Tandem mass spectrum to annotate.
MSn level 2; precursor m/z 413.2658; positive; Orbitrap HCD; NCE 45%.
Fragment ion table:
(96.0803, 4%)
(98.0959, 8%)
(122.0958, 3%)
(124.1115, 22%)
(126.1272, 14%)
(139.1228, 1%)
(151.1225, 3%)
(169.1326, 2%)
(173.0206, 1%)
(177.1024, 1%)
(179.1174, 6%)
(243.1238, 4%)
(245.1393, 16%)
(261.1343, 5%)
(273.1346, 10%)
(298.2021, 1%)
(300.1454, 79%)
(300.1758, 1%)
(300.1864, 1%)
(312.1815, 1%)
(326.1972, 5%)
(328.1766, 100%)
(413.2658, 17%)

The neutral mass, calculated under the [M+H]+ assumption, is 413.2658 - 1.0073 = 412.2585 Da.
Accurate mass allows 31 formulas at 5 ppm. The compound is C22H32N6O2 (-0.4 ppm, 10 rings plus double bonds).
Peak-by-peak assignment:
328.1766 C17H22N5O2+, loss of piperidine (C5H11N)
300.1454 C15H18N5O2+, loss of C7H15N
273.1346 C14H17N4O2+, loss of C8H16N2
245.1393 C13H17N4O+, loss of C9H16N2O
126.1272 C8H16N+, loss of C14H17N5O2
124.1115 C8H14N+, loss of C14H19N5O2
98.0959 C6H12N+, loss of C16H21N5O2
Explained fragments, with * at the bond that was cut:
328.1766 *CCCNC(=O)c1nc(N2CCOCC2)c2c(C)cc(C)nc2n1
300.1454 *CNC(=O)c1nc(N2CCOCC2)c2c(C)cc(C)nc2n1
273.1346 *C(=O)c1nc(N2CCOCC2)c2c(C)cc(C)nc2n1
245.1393 *c1nc(N2CCOCC2)c2c(C)cc(C)nc2n1
Pretty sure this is Cc1cc(C)c2c(N3CCOCC3)nc(C(=O)NCCCN3CCCCC3)nc2n1 - formula checks out as C22H32N6O2.
